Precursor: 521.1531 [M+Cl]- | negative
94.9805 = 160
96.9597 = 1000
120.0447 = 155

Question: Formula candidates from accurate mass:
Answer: C26H26N6O2S (-0.2 ppm), C21H37F2O4PS2 (-0.4 ppm), C27H32Cl2N2O2 (-0.8 ppm), C19H32F2N2O8S (-2.1 ppm), C22H35Cl2F3N2S (-2.7 ppm); 161 CHNOPSFCl formulas within 5 ppm
Question: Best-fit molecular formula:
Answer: C26H26N6O2S
Question: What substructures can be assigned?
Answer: amide; tertiary amine; aniline nitrogen; benzene ring; piperazine; thiophene; pyrimidine
Question: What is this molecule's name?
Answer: Olmutinib
Question: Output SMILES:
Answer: C=CC(=O)Nc1cccc(Oc2nc(Nc3ccc(N4CCN(C)CC4)cc3)nc3ccsc23)c1
Question: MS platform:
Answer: Orbitrap ID-X
Question: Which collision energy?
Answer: stepped or merged NCE 15/20/60
